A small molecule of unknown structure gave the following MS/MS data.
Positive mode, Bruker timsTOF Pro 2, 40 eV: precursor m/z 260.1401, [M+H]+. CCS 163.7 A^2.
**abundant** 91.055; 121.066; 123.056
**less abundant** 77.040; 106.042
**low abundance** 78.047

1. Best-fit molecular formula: C14H17N3O2
2. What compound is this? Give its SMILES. COc1cccc(CNC(=O)c2cc(C)n(C)n2)c1
3. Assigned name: N-[(3-methoxyphenyl)methyl]-1,5-dimethyl-1H-pyrazole-3-carboxamide
